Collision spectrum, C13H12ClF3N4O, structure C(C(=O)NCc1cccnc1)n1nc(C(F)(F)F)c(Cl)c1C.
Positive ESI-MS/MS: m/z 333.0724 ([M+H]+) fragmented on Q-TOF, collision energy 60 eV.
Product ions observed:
65.0389 202
80.0498 66 C5H6N+
85.9792 26
92.0499 999 C6H6N+
93.0577 385
96.0246 31
104.9906 32
107.0611 71
119.0612 66
121.0769 41
132.0015 34
135.0559 140 C7H7N2O+
144.0506 29
147.0130 44
179.0191 36
197.0095 30 C6H5ClF3N2+
